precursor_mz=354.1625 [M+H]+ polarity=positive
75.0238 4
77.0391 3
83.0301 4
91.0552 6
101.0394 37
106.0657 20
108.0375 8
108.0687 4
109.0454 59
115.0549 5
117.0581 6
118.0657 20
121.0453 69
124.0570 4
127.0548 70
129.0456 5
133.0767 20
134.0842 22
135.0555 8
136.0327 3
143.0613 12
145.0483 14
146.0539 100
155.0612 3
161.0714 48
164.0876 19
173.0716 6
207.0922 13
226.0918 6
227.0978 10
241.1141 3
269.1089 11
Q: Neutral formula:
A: C20H20FN3O2
Q: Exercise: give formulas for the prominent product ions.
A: 161.0714 C9H9N2O+; 121.0453 C8H6F+; 109.0454 C7H6F+
Q: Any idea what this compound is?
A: N-cyclopropyl-2-(4-fluorophenyl)-2-[(2-oxo-1,2,3,4-tetrahydroquinolin-7-yl)amino]acetamide
Q: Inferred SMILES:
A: O=C1CCc2ccc(NC(C(=O)NC3CC3)c3ccc(F)cc3)cc2N1
Q: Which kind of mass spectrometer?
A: Bruker timsTOF Pro 2
Q: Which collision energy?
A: 60 eV
Q: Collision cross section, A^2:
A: 192.0
